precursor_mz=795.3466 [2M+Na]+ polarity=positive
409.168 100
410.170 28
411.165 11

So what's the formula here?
C20H26N4O2S
Instrument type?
Bruker timsTOF Pro 2
Collision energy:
20/40/60 eV combined
CCS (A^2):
283.9
